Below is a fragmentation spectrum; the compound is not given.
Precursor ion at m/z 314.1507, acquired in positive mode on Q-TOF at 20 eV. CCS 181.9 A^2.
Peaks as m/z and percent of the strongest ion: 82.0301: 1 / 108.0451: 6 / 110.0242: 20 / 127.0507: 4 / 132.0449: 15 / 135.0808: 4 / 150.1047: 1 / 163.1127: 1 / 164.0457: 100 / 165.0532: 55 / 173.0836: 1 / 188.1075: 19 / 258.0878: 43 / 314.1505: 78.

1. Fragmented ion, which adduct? [M+H]+
2. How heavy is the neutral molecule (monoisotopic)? 313.1426
3. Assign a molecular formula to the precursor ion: C17H20N3O3+
4. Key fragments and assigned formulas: 258.0878 C13H12N3O3+, 164.0457 C7H6N3O2+, 135.0808 C9H11O+
5. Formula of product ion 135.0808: C9H11O+
6. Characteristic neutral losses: C4H8 (butene) to 258.0878
7. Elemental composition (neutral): C17H19N3O3
8. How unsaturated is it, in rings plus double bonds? 10
9. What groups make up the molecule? benzene ring
10. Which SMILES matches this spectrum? Cc1ncoc1-c1nnc(COc2ccc(C(C)(C)C)cc2)o1
11. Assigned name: 2-[(4-tert-butylphenoxy)methyl]-5-(4-methyl-1,3-oxazol-5-yl)-1,3,4-oxadiazole
